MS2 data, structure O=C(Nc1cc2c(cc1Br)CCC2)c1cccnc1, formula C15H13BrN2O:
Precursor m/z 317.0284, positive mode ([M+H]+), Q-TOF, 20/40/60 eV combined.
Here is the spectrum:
mz,intensity
79.043,50
209.108,3
210.081,4
235.088,2
237.103,25
238.110,16
317.029,100
CCS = 171.7
